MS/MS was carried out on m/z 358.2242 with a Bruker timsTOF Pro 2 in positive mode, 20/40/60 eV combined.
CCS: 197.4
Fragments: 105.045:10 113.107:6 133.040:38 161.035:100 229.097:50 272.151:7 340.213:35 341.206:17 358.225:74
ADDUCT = [M+H]+
FORMULA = C19H27N5O2
SMILES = CN1CCN(C(=O)c2ccc3c(c2)[nH]c(=O)n3C2CCCC2)C(CN)C1
